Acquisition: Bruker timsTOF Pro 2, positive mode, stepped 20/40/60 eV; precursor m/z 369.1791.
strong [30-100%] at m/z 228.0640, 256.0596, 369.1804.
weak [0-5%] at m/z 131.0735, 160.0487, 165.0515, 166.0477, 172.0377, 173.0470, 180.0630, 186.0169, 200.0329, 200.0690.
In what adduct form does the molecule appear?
[M+H]+
Give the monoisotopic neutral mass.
368.1712
Candidate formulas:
C14H26F6N2S (-0.7 ppm), C19H23F3N2O2 (+1.8 ppm), C15H25N6O3P (-2.0 ppm), C19H26F2N2OS (-4.3 ppm), C21H24N2O4 (-4.8 ppm); 71 CHNOPSFCl formulas within 10 ppm
Write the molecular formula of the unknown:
C19H23F3N2O2
Annotated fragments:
256.0596 C12H9F3NO2+, 228.0640 C11H9F3NO+, 172.0377 C8H5F3N+
Report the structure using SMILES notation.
c1c(N2CCCC2=O)cc(C(=O)N2CCCCC(C)C2)cc1C(F)(F)F
